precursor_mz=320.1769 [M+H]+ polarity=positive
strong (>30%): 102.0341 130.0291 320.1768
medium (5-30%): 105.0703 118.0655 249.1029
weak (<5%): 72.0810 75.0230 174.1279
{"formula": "C20H21N3O", "precursor_ion": "C20H22N3O+", "smiles": "N#Cc1ccc(C(=O)NCc2ccccc2CN2CCCC2)cc1", "name": "4-cyano-N-({2-[(pyrrolidin-1-yl)methyl]phenyl}methyl)benzamide", "instrument": "Bruker timsTOF Pro 2", "collision_energy": "20/40/60 eV combined", "ccs": "181.9"}
